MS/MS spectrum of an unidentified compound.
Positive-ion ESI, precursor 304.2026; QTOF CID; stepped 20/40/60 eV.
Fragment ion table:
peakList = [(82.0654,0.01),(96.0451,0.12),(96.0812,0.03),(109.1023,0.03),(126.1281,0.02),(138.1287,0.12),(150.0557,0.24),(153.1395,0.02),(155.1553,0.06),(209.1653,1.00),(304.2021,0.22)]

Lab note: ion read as [M+H]+, so M = 304.2026 - 1.0073 = 303.1953 Da.
Elemental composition C17H25N3O2 (+2.1 ppm, RDBE 7), picked from 10 formulas within 10 ppm.
Explaining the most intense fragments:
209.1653 C12H21N2O+, loss of C5H5NO
155.1553 C9H19N2+, loss of C8H7NO2
150.0557 C8H8NO2+, loss of C9H18N2
138.1287 C9H16N+, loss of C8H10N2O2
96.0451 C5H6NO+, loss of C12H20N2O
Pretty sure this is CC1CC2(CCNCC2)CN1C(=O)CCn1ccccc1=O - formula checks out as C17H25N3O2.
